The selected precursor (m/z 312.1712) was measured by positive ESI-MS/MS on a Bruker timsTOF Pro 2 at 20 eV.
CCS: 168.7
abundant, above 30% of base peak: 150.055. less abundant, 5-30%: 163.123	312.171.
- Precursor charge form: [M+H]+
- Neutral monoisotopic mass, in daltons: 311.1634
- Which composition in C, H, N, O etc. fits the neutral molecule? C18H21N3O2
- Fragmentation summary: 163.123 C10H15N2+, 150.055 C8H8NO2+
- What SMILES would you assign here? CCN1CCN(C(=O)c2c(C)cc(C)[nH]c2=O)c2ccccc21
